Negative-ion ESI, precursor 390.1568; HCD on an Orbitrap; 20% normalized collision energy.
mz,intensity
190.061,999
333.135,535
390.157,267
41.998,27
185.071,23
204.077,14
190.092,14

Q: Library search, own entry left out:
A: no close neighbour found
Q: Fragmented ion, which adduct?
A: [M-H]-
Q: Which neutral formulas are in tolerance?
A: C19H23F2N5S (-0.4 ppm), C21H21N5O3 (-0.9 ppm), C18H30FNO3S2 (-2.7 ppm); 48 CHNOPSFCl formulas within 5 ppm
Q: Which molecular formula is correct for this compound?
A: C21H21N5O3
Q: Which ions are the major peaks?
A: 190.061 C9H8N3O2-
Q: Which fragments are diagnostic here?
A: 41.998 = cyanate
Q: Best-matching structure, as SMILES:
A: Cc1cc(C(=O)NCCc2c[nH]c3ccccc23)c2c(=O)n(C)c(=O)n(C)c2n1
Q: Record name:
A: N-[2-(1H-INDOL-3-YL)ETHYL]-1,3,7-TRIMETHYL-2,4-DIOXO-1H,2H,3H,4H-PYRIDO[2,3-D]PYRIMIDINE-5-CARBOXAMIDE
